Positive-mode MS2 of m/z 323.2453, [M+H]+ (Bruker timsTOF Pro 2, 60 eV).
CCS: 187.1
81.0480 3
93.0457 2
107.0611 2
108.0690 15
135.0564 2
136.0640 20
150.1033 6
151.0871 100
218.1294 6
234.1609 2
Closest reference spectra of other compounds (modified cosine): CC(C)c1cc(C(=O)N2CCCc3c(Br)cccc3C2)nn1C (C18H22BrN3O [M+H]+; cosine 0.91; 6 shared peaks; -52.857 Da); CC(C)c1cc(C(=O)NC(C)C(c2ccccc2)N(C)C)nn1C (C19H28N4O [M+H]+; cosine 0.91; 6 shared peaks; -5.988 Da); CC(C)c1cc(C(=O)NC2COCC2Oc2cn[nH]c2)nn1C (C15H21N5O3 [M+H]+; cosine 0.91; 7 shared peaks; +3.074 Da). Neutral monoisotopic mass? 322.2369. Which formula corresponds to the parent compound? C17H30N4O2. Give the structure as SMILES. CC(C)c1cc(C(=O)N2CCN(CC(C)(C)O)C(C)C2)nn1C. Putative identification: 2-methyl-1-{2-methyl-4-[1-methyl-5-(propan-2-yl)-1H-pyrazole-3-carbonyl]piperazin-1-yl}propan-2-ol.
